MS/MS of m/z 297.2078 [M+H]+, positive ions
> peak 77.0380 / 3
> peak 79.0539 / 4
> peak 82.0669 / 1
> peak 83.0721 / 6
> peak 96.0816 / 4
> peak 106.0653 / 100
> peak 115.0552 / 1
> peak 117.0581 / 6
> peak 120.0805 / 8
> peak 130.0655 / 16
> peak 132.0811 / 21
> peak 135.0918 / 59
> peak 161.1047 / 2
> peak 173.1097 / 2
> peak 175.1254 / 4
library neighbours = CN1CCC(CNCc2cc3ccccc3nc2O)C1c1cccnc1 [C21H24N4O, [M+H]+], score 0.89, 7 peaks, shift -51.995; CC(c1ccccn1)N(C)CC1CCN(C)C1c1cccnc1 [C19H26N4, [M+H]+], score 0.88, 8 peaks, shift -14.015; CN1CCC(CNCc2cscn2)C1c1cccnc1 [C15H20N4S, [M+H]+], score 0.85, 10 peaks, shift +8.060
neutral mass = 296.2001
candidate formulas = C18H24N4 (+1.4 ppm), C14H30ClFN2O (-8.6 ppm), C11H29N4O3P (+9.4 ppm); 14 CHNOPSFCl formulas within 10 ppm
formula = C18H24N4
fragments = 135.0918 C8H11N2+, 132.0811 C9H10N+, 106.0653 C7H8N+
smiles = Cc1ccc(CNCC2CCN(C)C2c2cccnc2)nc1
instrument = Bruker timsTOF Pro 2
collision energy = 40 eV
ccs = 169.1
